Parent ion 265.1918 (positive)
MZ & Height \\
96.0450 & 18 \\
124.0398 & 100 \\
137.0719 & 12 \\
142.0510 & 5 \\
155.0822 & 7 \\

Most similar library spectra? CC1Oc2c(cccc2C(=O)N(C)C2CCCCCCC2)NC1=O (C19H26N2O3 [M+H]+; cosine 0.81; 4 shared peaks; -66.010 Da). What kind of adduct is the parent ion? [M+H]+. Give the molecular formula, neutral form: C15H24N2O2. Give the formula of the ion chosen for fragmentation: C15H25N2O2+. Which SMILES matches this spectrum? c1oc(CC)nc1C(=O)N(C)C1CCC(CC)CC1. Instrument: Bruker timsTOF Pro 2. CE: 40 eV. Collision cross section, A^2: 164.7.
